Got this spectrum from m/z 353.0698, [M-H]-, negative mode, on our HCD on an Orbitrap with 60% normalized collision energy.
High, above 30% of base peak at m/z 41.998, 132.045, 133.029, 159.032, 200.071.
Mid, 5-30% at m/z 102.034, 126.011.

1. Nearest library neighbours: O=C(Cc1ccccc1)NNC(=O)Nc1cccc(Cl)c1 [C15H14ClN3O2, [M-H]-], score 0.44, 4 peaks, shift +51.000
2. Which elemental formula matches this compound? C19H15ClN2O3
3. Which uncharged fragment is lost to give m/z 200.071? C7H4ClNO
4. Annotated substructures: amide, benzene ring, furan, aryl chloride
5. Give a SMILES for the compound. O=C(Nc1cccc(Cl)c1)c1oc2ccccc2c1NC(=O)C1CC1
